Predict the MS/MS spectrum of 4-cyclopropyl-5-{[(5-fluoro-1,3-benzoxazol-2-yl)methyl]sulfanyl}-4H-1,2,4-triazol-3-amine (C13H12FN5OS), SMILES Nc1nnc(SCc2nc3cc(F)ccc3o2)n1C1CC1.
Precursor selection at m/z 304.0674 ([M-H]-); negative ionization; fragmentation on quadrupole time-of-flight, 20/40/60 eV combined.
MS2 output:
big peaks (> 30 %): [154.0321 304.0672 [C13H11FN5OS-]]
mid-size peaks (5–30 %): [81.0465 136.0208 [C7H3FNO-] 114.0007 150.0357 [C8H5FNO-] 175.0316]
small peaks (≤ 5 %): [232.0636 115.0341]
CCS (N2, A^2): 166.9
